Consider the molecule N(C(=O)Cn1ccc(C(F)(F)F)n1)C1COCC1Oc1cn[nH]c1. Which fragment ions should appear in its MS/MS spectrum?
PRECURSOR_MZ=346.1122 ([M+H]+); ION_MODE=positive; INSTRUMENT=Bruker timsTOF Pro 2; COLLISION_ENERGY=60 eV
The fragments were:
mid, 5 to 30%:
78.035 / 79.030 / 85.040 [C3H5N2O+] / 95.062 / 97.040 / 99.036 / 101.021 / 102.016 / 105.045 [C6H5N2+] / 107.061 / 117.026 [C4H3F2N2+] / 123.056 / 129.027 / 138.046
high, over 30%:
80.051 / 149.033 [C5H4F3N2+]
CCS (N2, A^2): 168.8
